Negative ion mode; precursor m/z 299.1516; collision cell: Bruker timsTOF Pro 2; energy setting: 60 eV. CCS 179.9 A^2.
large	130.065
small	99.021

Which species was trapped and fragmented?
[M-H]-
Formula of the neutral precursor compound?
C16H20N4O2
Q: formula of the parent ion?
C16H19N4O2-
What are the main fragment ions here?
130.065 C9H8N-
Identify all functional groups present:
amide, aniline nitrogen, benzene ring
Enter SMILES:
Cc1cccc(C)c1NCC(=O)NCc1nc(C2CC2)no1
